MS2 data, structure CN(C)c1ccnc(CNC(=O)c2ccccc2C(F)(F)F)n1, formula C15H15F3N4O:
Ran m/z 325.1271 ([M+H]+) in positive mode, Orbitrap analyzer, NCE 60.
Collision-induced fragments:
major:
173.021 [C8H4F3O+], 145.026 [C7H4F3+]
moderate:
136.087 [C7H10N3+], 70.065, 44.049 [C2H6N+], 93.044 [C5H5N2+], 82.065, 287.111
minor:
95.060 [C5H7N2+], 68.049, 80.049
